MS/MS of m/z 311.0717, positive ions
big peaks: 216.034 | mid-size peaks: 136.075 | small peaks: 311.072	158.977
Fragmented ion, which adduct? [M+H]+. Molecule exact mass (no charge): 310.0640. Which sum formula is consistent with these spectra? C15H16Cl2N2O. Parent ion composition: C15H17Cl2N2O+. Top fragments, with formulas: 216.034 C10H12Cl2N+; 136.075 C8H10NO+. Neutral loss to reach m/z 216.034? C5H5NO. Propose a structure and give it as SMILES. Clc1cccc(CNCCCOc2ccccn2)c1Cl. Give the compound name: N-(2,3-dichlorobenzyl)-3-(pyridin-2-yloxy)propan-1-amine. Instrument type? Orbitrap ID-X. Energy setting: NCE 20%.
